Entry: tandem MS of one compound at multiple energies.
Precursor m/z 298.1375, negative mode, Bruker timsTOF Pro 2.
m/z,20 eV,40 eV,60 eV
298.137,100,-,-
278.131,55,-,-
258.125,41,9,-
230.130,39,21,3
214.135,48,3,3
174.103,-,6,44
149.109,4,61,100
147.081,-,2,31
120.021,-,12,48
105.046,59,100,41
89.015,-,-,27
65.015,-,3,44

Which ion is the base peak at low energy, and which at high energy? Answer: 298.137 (C14H18F2N3O2-) and 149.109 (C9H13N2-), respectively.
{"adduct": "[M-H]-", "fragments": "278.131 C14H17FN3O2-; 258.125 C14H16N3O2-; 230.130 C13H16N3O-; 214.135 C13H16N3-; 174.103 C10H12N3-; 149.109 C9H13N2-; 120.021 C5H2N3O-; 105.046 C6H5N2-", "formula": "C14H19F2N3O2", "smiles": "N1(C(=O)c2cc(C3CCCCC3)n[nH]2)CC(O)(C(F)F)C1"}
